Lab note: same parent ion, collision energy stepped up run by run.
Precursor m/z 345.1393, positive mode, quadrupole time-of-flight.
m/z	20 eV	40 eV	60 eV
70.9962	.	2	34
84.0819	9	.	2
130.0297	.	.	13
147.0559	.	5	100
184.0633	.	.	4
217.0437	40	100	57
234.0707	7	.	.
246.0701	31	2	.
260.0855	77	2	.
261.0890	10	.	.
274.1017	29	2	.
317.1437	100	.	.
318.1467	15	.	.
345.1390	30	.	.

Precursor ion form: [M+H]+
Assign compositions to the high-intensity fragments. 317.1437 C16H21N4OS+, 274.1017 C14H16N3OS+, 260.0855 C13H14N3OS+, 246.0701 C12H12N3OS+, 217.0437 C11H9N2OS+
Assigned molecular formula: C17H20N4O2S
Structural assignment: CC1C(=O)NCCCN1Cc1csc(-c2ccc(C(N)=O)cc2)n1
Exam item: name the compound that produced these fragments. 4-{4-[(2-methyl-3-oxo-1,4-diazepan-1-yl)methyl]-1,3-thiazol-2-yl}benzamide
